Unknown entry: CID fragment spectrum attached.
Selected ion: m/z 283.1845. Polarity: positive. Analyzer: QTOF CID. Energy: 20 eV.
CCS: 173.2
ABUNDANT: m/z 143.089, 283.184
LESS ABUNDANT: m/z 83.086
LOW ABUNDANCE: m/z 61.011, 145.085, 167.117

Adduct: [M+H]+
Formula: C15H26N2OS
Smiles: O=C1CC2(CCN(CCSC3CCCCC3)C2)CN1
